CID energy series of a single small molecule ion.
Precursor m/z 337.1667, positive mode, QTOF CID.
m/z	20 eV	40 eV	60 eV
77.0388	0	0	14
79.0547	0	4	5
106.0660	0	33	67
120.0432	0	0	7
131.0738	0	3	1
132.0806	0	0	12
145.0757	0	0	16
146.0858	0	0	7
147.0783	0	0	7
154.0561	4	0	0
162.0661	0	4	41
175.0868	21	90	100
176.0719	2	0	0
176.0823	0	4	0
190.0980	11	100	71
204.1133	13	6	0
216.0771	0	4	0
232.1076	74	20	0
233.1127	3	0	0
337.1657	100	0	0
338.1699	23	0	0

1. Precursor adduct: [M+H]+
2. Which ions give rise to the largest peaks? 232.1076 C12H14N3O2+, 204.1133 C11H14N3O+, 190.0980 C10H12N3O+, 162.0661 C8H8N3O+, 132.0806 C9H10N+, 106.0660 C7H8N+, 77.0388 C6H5+
3. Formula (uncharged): C19H20N4O2
4. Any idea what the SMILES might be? O=c1cc(C)n2c(c1-c1noc(CCNc3ccccc3)n1)CCC2
5. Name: 5-methyl-8-{5-[2-(phenylamino)ethyl]-1,2,4-oxadiazol-3-yl}-1,2,3,7-tetrahydroindolizin-7-one
